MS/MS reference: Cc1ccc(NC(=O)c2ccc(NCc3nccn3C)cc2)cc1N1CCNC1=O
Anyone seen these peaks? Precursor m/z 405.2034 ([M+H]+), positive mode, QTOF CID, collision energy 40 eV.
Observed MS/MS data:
abundant (30-100%): [95.0613 [C5H7N2+]]
less abundant (5-30%): [120.0451 [C7H6NO+]	214.0979 [C12H12N3O+]	286.1672]
low abundance (0-5%): [186.1036 [C11H12N3+]]
Ion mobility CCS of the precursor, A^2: 192.5
